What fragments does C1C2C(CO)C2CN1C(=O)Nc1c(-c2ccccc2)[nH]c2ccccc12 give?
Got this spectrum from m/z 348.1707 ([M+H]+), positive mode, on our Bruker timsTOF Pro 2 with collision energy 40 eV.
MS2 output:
M/Z | RelativeIntensity | label
77.0392 | 47 | C6H5+
79.0549 | 100 | C6H7+
81.0577 | 21 | C5H7N+
94.0655 | 14 | C6H8N+
96.0812 | 55 | C6H10N+
97.0651 | 21 | C6H9O+
114.0916 | 33 | C6H12NO+
131.0609 | 9 | C8H7N2+
182.0971 | 11 | 
193.0888 | 20 | C14H11N+
207.0925 | 39 | C14H11N2+
208.0991 | 28 | C14H12N2+
209.1074 | 52 | C14H13N2+
217.0769 | 27 | C15H9N2+
235.0870 | 34 | C15H11N2O+
Ion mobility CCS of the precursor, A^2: 187.7
